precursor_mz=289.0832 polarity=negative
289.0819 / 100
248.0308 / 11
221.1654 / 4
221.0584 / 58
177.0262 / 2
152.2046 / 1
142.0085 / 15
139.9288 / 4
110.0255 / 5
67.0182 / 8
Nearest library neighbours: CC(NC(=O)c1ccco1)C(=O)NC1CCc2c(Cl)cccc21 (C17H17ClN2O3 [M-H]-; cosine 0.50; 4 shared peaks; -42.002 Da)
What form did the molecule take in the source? [M-H]-
Suggest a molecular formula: C14H14N2O5
Precursor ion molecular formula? C14H13N2O5-
Label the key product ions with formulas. 221.0584 C10H9N2O4-; 110.0255 C5H4NO2-; 67.0182 C4H3O-
functional_groups: amide, furan
Elucidated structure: O=C(NC1COCC1NC(=O)c1ccco1)c1ccco1
Instrument: Bruker timsTOF Pro 2
CE: 20/40/60 eV combined
Collision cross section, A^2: 184.7
